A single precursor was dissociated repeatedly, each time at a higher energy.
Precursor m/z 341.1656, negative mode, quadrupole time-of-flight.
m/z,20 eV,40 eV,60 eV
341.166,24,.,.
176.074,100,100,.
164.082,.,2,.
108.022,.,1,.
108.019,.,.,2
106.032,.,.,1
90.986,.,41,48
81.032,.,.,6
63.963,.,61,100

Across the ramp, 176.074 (C7H14NO2S-) is the base peak at the low end and 63.963 (O2S-) at the high end.
How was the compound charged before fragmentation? [M-H]-
Exercise: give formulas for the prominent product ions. 176.074 C7H14NO2S-; 90.986 C2H3O2S-; 63.963 O2S-
Elemental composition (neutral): C15H26N4O3S
Output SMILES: C(=O)(Nc1cnn(C(C)(C)C)c1)N1CCC(C)(C)S(=O)(=O)CC1
Identity: N-(1-tert-butyl-1H-pyrazol-4-yl)-7,7-dimethyl-1,1-dioxo-1lambda6,4-thiazepane-4-carboxamide
